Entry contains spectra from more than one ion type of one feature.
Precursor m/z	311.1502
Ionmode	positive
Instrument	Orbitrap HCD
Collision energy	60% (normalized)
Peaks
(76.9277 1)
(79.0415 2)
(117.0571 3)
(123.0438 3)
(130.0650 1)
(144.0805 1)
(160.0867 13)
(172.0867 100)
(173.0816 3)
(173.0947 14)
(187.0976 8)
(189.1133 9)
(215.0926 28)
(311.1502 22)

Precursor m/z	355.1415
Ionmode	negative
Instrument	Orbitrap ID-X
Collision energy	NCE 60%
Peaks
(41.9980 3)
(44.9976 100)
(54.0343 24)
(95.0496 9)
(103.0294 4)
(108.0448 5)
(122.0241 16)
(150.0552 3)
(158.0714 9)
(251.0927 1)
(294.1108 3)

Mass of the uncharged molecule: 310.1429 from 311.1502 as [M+H]+, 310.1433 from 355.1415 as [M+HCOO]-.
Best-fit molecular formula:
C17H18N4O2
MS2 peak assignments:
from the [M+H]+ precursor, 215.0926 C11H11N4O+; 189.1133 C10H13N4+; 173.0947 C10H11N3+; 172.0867 C10H10N3+; 160.0867 C9H10N3+
Tentative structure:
Cc1cc(C(=O)NCc2cc(-c3ccncc3)nn2C)c(C)o1
